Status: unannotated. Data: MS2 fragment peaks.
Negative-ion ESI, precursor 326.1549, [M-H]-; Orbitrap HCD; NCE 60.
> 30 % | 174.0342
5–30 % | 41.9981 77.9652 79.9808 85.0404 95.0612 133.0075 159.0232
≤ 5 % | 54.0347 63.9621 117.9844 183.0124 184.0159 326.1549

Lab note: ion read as [M-H]-, so M = 326.1549 + 1.0073 = 327.1622 Da.
Candidates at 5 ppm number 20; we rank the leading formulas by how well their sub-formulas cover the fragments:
C15H25N3O3S +1.6 ppm, 98%
C12H26FN3O4S -1.9 ppm, 96%
C9H26N7O2PS +4.7 ppm, 96%
C12H23F2N3O5 +4.9 ppm, 83%
C13H19F2N7O +0.8 ppm, 79%
Highest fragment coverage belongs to C15H25N3O3S, which deviates by +1.6 ppm and has RDBE 5.
Given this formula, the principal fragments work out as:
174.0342 C5H8N3O2S-, loss of C10H16O
159.0232 C5H7N2O2S-, loss of C10H17NO
95.0612 C5H7N2-, loss of C10H17NO3S
79.9808 H2NO2S-, loss of C15H22N2O
77.9652 NO2S-, loss of C15H24N2O
63.9621 O2S-, loss of C15H24N3O
41.9981 CNO-, loss of C14H24N2O2S; cyanate
Q: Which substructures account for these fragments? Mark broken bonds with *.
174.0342 *NS(=O)(=O)c1cn(C)nc1C
159.0232 *S(=O)(=O)c1cn(C)nc1C
95.0612 *c1cn(C)nc1C
79.9808 *NS(*)(=O)=O
ID: Cc1nn(C)cc1S(=O)(=O)NC(=O)CC1CCC(C)(C)CC1  FORMULA: C15H25N3O3S
